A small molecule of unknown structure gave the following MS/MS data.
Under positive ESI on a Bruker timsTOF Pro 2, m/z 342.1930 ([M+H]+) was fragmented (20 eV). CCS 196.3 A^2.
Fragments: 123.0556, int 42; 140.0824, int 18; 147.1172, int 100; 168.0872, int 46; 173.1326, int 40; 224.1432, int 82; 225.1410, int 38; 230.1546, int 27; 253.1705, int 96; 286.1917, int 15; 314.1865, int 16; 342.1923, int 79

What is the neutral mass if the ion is [M+H]+? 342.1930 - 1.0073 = 341.1857 Da.
Got 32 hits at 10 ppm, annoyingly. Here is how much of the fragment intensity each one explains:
C9H25FN9O2P +1.3 ppm, 92%
C18H23N5O2 +1.6 ppm, 100%
C15H24FN5O3 -1.7 ppm, 100%
C15H27N5O2S -8.3 ppm, 94%
C13H21F2N9 -9.0 ppm, 97%
Candidate C18H23N5O2 preferred (+1.6 ppm, RDBE 10); candidates such as C15H24FN5O3 achieve the same coverage only with more heteroatom kinds.
Here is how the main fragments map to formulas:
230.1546 C15H20NO+, loss of C3H4N4O
168.0872 C6H10N5O+, loss of C12H14O
147.1172 C11H15+, loss of C7H9N5O2
Assigned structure CC(C)Cc1ccc(CC(=O)N2CC(n3cc(C(N)=O)nn3)C2)cc1; molecular formula C18H23N5O2.
